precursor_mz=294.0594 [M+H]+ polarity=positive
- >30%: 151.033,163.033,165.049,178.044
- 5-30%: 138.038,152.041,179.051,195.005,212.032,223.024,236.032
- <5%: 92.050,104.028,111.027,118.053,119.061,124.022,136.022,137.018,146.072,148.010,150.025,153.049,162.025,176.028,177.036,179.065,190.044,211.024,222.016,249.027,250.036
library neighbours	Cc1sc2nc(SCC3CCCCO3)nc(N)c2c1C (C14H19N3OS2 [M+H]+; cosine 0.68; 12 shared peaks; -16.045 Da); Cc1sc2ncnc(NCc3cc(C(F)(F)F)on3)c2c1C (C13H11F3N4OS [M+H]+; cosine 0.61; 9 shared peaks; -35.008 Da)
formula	C10H11N7S2
groups	thioether, thiophene, pyrimidine
smiles	n1n[nH]c(CSc2nc(N)c3c(C)c(C)sc3n2)n1
instrument	Bruker timsTOF Pro 2
collision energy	40 eV
ccs	163.0
